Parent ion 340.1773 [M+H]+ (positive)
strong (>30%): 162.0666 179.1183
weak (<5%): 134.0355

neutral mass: 339.1695
candidate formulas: C15H30FNO2S2 (-0.5 ppm), C18H21N5O2 (+1.5 ppm), C14H27ClFN3O3 (-7.3 ppm), C16H20F3N5 (+8.7 ppm); 34 CHNOPSFCl formulas within 10 ppm
formula: C18H21N5O2
fragments: 179.1183 C10H15N2O+, 162.0666 C8H8N3O+
rdbe: 11
smiles: O=C(Nc1cnc(C2CC2)nc1)N1CCN(c2ccc(O)cc2)CC1
instrument: Bruker timsTOF Pro 2
collision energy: 20 eV
ccs: 193.3
